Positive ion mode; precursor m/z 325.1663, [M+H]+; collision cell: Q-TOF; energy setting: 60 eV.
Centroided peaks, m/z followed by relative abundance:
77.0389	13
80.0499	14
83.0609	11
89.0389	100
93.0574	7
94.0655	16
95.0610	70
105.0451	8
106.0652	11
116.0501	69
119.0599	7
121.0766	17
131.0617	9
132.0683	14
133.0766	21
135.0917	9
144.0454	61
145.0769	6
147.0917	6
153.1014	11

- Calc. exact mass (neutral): 324.1586
- Peak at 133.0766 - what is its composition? C8H9N2+
- What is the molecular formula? C18H20N4O2
- List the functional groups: amide; alcohol; benzene ring; indole; pyrrolidine; pyrazole
- Connectivity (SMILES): Cn1cc(C2CN(C(=O)c3cc4ccccc4[nH]3)CC2CO)cn1
